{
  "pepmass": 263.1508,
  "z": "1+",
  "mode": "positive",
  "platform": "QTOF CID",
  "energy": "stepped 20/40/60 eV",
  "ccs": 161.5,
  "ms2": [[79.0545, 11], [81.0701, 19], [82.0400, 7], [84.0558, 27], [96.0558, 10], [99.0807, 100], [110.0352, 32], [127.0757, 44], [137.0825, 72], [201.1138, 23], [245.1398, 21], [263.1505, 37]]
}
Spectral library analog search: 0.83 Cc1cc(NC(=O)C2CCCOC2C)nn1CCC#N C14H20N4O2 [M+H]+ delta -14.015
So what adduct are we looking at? [M+H]+
Deduce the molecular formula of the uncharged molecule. C13H18N4O2
Fragment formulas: 137.0825 C6H9N4+; 127.0757 C7H11O2+; 99.0807 C6H11O+
What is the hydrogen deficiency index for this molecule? 7
Canonical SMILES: CC1OCCCC1C(=O)Nc1ccn(CCC#N)n1
